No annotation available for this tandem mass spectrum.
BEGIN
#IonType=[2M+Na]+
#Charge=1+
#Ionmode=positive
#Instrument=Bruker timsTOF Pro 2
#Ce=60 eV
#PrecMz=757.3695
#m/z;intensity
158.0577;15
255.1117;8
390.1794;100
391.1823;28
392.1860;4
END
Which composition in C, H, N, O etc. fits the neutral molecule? C21H25N3O3
Best-matching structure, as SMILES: C(=O)(NCc1c(C)cc(C)[nH]c1=O)C1CC(=O)N(CCc2ccccc2)C1
